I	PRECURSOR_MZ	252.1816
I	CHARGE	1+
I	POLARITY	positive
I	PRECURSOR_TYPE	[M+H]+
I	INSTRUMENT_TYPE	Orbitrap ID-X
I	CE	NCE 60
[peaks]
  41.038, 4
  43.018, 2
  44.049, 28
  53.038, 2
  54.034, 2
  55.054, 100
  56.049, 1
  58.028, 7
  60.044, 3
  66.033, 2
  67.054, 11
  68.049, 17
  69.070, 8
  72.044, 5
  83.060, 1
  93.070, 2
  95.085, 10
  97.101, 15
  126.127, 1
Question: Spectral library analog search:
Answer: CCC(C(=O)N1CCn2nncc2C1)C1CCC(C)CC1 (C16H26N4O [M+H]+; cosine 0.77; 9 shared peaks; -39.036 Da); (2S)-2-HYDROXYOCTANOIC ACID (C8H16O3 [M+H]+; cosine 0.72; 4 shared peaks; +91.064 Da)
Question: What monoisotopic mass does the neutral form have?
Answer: 251.1746
Question: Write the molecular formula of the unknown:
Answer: C12H21N5O
Question: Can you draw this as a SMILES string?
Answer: C1CCCCC1CNC(=O)Cn1cc(CN)nn1
